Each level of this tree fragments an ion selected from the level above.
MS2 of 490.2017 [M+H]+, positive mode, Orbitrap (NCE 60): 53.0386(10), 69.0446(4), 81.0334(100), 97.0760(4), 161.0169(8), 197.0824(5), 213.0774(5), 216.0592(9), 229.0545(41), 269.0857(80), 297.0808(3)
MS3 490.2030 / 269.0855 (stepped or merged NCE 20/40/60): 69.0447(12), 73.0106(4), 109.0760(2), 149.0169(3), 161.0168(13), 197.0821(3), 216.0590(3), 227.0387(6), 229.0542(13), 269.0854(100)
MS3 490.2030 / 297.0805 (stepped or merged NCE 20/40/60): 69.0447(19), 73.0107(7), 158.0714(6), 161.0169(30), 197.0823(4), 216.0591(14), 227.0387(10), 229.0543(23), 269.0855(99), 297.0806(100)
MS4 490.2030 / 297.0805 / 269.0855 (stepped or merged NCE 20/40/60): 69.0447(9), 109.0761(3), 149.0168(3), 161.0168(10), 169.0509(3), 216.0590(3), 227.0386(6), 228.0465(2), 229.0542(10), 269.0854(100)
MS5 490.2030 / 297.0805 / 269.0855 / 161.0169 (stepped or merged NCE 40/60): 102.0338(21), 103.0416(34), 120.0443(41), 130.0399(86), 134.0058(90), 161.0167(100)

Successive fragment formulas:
C25H28N7O2S+, minus C11H15N3O2 gives C14H13N4S+
C25H28N7O2S+, minus C10H15N3O gives C15H13N4OS+, minus CO gives C14H13N4S+
{"formula": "C25H27N7O2S", "smiles": "CCC(Sc1nc2ccccc2c2nc(CCn3nc(C)cc3C)nn12)C(=O)NCc1ccco1"}
